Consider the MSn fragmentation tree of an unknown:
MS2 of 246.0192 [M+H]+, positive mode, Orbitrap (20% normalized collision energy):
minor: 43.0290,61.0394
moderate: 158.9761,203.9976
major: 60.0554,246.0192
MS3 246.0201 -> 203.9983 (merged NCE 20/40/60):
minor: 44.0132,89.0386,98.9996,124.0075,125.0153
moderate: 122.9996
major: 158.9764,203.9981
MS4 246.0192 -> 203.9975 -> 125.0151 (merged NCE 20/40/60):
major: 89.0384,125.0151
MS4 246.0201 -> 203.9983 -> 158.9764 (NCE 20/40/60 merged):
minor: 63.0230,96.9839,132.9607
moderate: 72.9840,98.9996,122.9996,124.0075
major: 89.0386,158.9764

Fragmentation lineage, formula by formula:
C9H10Cl2N3O+ -(CH2N2)-> C8H8Cl2NO+ -(CH3NO)-> C7H5Cl2+
Q: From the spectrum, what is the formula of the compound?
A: C9H9Cl2N3O
Q: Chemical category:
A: Halobenzenes
Q: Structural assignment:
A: NC(N)=NC(=O)Cc1c(Cl)cccc1Cl
Q: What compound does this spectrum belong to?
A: guanfacine
